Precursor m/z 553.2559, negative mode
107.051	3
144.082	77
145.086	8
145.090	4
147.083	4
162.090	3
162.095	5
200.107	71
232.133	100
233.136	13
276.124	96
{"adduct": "[2M-H]-", "formula": "C15H19NO4", "fragments": "162.095 C10H12NO-, 147.083 C10H11O-, 145.090 C10H11N-, 144.082 C10H10N-, 107.051 C7H7O-", "groups": "carboxylic acid; amide; methoxy; benzene ring", "smiles": "COc1ccccc1C1(CNC(=O)C(C)C(=O)O)CC1", "instrument": "Bruker timsTOF Pro 2", "collision_energy": "20/40/60 eV combined", "ccs": "228.9"}
